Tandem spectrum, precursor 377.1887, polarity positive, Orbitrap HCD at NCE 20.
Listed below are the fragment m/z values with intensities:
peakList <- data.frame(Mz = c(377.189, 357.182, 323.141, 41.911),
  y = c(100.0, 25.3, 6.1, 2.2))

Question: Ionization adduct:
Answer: [M+H]+
Question: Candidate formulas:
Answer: C21H21FN6 (+0.7 ppm), C18H30F2N2S2 (-1.1 ppm), C17H26F2N2O5 (+1.2 ppm), C13H25FN8O2S (+2.4 ppm), C15H31F2O6P (-3.2 ppm); 40 CHNOPSFCl formulas within 5 ppm
Question: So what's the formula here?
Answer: C21H21FN6
Question: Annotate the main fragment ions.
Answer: 357.182 C21H21N6+; 323.141 C17H16FN6+
Question: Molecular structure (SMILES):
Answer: Cc1c(F)c(Nc2ccc(-c3cn(C)cn3)cn2)cc2c1ncn2CC1CC1
